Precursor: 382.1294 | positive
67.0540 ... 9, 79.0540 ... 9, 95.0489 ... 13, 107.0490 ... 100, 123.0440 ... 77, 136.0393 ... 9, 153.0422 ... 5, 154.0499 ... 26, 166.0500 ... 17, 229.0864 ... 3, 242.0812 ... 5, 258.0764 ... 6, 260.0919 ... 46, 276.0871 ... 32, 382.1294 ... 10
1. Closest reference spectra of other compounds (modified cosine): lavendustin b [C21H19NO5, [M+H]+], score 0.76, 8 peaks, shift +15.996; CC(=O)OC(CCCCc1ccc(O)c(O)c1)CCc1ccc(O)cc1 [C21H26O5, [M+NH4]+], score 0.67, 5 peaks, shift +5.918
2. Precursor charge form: [M+H]+
3. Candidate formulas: C13H27Cl2F2N3OS (+0.3 ppm), C13H17FN9O2P (-1.5 ppm), C21H19NO6 (+2.3 ppm), C16H20ClF4N3O (-2.6 ppm), C17H18F3N5S (-3.6 ppm); 58 CHNOPSFCl formulas within 5 ppm
4. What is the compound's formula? C21H19NO6
5. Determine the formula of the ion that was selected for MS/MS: C21H20NO6+
6. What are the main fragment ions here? 276.0871 C14H14NO5+, 260.0919 C14H14NO4+, 154.0499 C7H8NO3+, 123.0440 C7H7O2+, 107.0490 C7H7O+
7. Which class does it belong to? Phenylmethylamines
8. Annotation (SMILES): O=C(O)c1cc(N(Cc2ccccc2O)Cc2cc(O)ccc2O)ccc1O
9. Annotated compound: Lavendustin A
10. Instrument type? Orbitrap ID-X
11. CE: stepped or merged NCE 15/20/60
